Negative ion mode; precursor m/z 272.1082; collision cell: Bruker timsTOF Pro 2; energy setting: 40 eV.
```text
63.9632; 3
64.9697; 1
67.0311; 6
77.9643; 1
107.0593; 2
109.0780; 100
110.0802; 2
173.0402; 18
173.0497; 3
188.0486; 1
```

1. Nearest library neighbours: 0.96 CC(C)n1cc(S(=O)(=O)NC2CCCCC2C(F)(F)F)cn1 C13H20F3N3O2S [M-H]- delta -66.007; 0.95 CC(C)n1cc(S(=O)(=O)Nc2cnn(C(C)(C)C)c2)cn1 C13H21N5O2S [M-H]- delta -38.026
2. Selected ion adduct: [M-H]-
3. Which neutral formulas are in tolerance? C11H19N3O3S (+2.8 ppm), C9H16FN7S (-6.3 ppm), C13H17F2NO3 (-8.0 ppm), C13H20ClNO3 (+8.4 ppm), C11H22ClF2NS (+9.2 ppm); 24 CHNOPSFCl formulas within 10 ppm
4. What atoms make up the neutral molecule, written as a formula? C11H19N3O3S
5. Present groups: sulfonamide, pyrazole
6. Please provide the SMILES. CC(C)n1cc(S(=O)(=O)NC2(C)CCOC2)cn1
